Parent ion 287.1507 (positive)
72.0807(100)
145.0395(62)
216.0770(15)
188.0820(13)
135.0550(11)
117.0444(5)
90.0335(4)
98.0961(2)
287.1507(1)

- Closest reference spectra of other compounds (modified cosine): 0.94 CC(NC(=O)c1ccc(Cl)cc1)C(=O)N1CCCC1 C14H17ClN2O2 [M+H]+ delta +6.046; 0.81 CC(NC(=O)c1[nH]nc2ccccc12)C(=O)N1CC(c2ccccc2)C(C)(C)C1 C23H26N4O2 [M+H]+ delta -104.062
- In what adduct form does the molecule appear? [M+H]+
- Candidate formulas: C8H18N10S (-0.8 ppm), C15H18N4O2 (+1.6 ppm), C10H21F3N4S (-1.7 ppm), C12H19FN4O3 (-2.4 ppm), C12H22ClF3N2 (+3.7 ppm); 12 CHNOPSFCl formulas within 5 ppm
- What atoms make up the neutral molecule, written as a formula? C15H18N4O2
- Assign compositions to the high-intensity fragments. 216.0770 C11H10N3O2+, 145.0395 C8H5N2O+, 72.0807 C4H10N+
- Which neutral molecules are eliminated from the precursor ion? C4H9N (pyrrolidine) to 216.0770
- Canonical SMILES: c1(C(=O)NC(C)C(=O)N2CCCC2)ccc2cn[nH]c2c1
- Instrument: Orbitrap ID-X
- Which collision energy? NCE 15/20/60 merged
